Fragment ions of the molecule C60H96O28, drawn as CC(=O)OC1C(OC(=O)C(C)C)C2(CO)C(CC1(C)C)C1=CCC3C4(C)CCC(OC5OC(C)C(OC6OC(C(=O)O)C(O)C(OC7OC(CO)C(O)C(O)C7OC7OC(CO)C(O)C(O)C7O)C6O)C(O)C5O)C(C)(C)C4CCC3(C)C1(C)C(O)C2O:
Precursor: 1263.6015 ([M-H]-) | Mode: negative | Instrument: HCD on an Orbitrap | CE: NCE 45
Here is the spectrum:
strong (>30%): 71.014 [C3H3O2-] 85.029 [C4H5O2-] 87.045 [C4H7O2-] 89.024 [C3H5O3-] 101.024 [C4H5O3-] 109.029 113.024 [C5H5O3-] 143.035 [C6H7O4-]
